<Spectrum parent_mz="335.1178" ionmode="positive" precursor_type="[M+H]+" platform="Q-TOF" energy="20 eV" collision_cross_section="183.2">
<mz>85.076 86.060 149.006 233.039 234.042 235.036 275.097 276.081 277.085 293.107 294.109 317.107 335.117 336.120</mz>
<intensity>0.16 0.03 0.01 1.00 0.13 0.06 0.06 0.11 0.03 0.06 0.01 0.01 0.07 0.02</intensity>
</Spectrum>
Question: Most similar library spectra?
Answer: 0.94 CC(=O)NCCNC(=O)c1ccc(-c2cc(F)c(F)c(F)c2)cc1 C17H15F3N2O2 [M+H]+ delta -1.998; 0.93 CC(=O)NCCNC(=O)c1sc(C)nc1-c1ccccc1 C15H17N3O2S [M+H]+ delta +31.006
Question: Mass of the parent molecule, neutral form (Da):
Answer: 334.1100
Question: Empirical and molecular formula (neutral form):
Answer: C15H18N4O3S
Question: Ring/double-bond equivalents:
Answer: 9
Question: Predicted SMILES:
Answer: CC(=O)NCCNC(=O)c1ccc(SCc2nc(C)no2)cc1
Question: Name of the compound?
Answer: N-{2-[(4-{[(3-methyl-1,2,4-oxadiazol-5-yl)methyl]sulfanyl}phenyl)formamido]ethyl}acetamide
